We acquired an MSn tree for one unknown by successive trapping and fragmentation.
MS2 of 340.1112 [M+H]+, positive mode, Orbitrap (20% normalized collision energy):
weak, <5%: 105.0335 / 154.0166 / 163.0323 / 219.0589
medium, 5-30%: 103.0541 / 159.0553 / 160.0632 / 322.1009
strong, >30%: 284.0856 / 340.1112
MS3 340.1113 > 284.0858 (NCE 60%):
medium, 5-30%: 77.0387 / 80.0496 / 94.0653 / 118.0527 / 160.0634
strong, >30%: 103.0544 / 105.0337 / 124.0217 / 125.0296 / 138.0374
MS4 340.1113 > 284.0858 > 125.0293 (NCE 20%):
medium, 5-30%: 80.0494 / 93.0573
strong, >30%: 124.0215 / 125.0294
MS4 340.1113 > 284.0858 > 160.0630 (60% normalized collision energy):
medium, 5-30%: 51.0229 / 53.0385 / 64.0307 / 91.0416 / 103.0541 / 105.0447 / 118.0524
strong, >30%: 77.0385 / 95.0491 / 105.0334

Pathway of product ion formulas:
C18H18N3O2S+ -(C3H4O)-> C15H14N3OS+ -(C9H7N2O)-> C6H7NS+
C18H18N3O2S+ -(C3H4O)-> C15H14N3OS+ -(C6H6NS)-> C9H8N2O+
{"formula": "C18H17N3O2S", "smiles": "CCC(=O)Nc1ccc(SCc2nnc(-c3ccccc3)o2)cc1", "name": "N-(4-{[(5-PHENYL-1,3,4-OXADIAZOL-2-YL)METHYL]SULFANYL}PHENYL)PROPANAMIDE"}
